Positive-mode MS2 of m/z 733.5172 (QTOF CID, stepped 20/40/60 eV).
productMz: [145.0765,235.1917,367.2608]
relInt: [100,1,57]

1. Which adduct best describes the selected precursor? [2M+H]+
2. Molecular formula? C21H30N6
3. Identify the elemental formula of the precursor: C42H61N12+
4. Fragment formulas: 367.2608 C21H31N6+; 145.0765 C9H9N2+
5. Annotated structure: Cc1ccn2c(CN(C)CC3CCCN(C)C3c3cnn(C)c3)cnc2c1
